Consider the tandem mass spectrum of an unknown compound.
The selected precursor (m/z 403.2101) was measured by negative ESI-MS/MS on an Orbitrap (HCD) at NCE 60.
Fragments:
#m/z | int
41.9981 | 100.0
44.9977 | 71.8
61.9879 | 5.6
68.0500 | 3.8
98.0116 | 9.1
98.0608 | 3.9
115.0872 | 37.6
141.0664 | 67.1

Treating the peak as [M+HCOO]- leaves a neutral of 403.2101 - 44.9982 = 358.2119 Da.
Only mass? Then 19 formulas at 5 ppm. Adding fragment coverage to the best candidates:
C18H26N6O2 +0.5 ppm, 100%
C18H34N2OS2 +1.8 ppm, 100%
C17H30N2O6 +4.2 ppm, 100%
In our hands C18H26N6O2 and C17H30N2O6 covered the product ions equally; we went with C18H26N6O2 (+0.5 ppm, RDBE 9).
The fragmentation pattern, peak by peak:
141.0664 C6H9N2O2-, loss of C13H18N4O2
115.0872 C5H11N2O-, loss of C14H16N4O3
98.0608 C5H8NO-, loss of C14H19N5O3
68.0500 C4H6N-, loss of C15H21N5O4
41.9981 CNO-, loss of C18H27N5O3; cyanate
Interpreted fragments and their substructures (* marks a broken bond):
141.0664 *C(=O)NC(CCC)C(N)=O
115.0872 *NC(CCC)C(N)=O
98.0608 *C(CCC)C(N)=O
68.0500 *NC(*)CCC
The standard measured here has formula C18H26N6O2 and structure CCCc1c(NC(=O)NC(CCC)C(N)=O)cnn1-c1cc(C)ccn1.
